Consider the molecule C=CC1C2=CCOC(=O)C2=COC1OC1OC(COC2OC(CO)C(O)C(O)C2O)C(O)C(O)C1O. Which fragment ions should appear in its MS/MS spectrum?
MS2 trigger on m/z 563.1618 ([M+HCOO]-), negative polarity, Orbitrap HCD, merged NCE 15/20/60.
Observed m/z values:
30-100% at m/z 59.0133 [C2H3O2-],71.0133 [C3H3O2-],89.0238 [C3H5O3-],101.0238 [C4H5O3-],179.0553 [C6H11O6-],341.1080 [C12H21O11-].
5-30% at m/z 113.0238 [C5H5O3-],119.0344 [C4H7O4-],143.0342 [C6H7O4-],149.0601 [C9H9O2-],161.0447 [C6H9O5-],221.0659 [C8H13O7-].
